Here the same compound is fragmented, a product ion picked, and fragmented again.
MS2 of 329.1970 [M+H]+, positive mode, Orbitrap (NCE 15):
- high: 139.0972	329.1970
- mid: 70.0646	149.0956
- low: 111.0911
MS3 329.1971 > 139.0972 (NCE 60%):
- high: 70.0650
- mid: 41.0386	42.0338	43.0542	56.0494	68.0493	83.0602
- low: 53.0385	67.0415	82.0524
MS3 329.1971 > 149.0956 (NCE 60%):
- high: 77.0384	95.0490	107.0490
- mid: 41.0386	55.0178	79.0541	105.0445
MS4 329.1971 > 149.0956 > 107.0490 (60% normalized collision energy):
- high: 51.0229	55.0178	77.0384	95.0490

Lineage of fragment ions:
C18H25N4O2+ -(C12H14O2)-> C6H11N4+
C18H25N4O2+ -(C8H12N4O)-> C10H13O+ -(C3H6)-> C7H7O+
1. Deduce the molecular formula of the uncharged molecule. C18H24N4O2
2. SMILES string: CCCOc1ccc(CCC(=O)N2CCC(n3ccnn3)C2)cc1
